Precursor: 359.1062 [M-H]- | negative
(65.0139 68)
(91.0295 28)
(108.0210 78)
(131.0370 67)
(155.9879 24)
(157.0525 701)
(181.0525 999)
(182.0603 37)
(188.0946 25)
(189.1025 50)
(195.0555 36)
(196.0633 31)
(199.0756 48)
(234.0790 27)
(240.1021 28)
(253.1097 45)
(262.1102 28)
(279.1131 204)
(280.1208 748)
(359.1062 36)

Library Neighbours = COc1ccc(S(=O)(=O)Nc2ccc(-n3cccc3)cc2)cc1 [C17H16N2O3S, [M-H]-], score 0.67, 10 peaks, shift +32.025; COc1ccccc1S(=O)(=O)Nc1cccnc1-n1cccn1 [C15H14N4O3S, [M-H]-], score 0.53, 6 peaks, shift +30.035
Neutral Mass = 360.1144
Formula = C18H20N2O4S
Precursor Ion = C18H19N2O4S-
Rdbe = 10
Smiles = COc1ccc(S(=O)(=O)Nc2cccc(N3CCCCC3=O)c2)cc1
Instrument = Orbitrap ID-X
Collision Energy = NCE 60%
